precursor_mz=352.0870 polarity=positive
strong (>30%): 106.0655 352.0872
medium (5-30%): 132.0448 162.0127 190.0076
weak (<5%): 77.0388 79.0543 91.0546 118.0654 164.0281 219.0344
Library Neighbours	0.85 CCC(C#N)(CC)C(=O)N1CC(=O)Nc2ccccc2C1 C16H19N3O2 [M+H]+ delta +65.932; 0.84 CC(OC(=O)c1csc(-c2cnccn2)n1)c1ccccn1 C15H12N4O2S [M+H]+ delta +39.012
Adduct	[M+H]+
Candidate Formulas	C9H15ClFN9OS (+1.3 ppm), C17H13N5O2S (+2.1 ppm), C20H15FNO2P (-7.7 ppm); 108 CHNOPSFCl formulas within 10 ppm
Formula	C17H13N5O2S
Precursor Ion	C17H14N5O2S+
Diagnostic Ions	91.0546 = benzyl/tropylium; 77.0388 = phenyl
Smiles	n1cccnc1-c1ncc(C(=O)N2CC(=O)Nc3ccccc3C2)s1
Name	4-[2-(pyrimidin-2-yl)-1,3-thiazole-5-carbonyl]-2,3,4,5-tetrahydro-1H-1,4-benzodiazepin-2-one
Instrument	Bruker timsTOF Pro 2
Collision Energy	stepped 20/40/60 eV
Ccs	178.5
